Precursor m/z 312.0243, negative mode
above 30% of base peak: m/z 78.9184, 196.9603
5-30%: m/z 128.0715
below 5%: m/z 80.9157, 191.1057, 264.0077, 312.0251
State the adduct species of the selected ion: [M-H]-. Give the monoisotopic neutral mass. 313.0314. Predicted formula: C13H16BrNO3. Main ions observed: 196.9603 C8H6BrO-; 128.0715 C6H10NO2-; 78.9184 Br-. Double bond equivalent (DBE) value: 6. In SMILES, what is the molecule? CC(C(=O)O)N1CCOC(c2ccc(Br)cc2)C1. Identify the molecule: 2-[2-(4-bromophenyl)morpholin-4-yl]propanoic acid. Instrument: Bruker timsTOF Pro 2. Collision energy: 40 eV. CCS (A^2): 167.8.
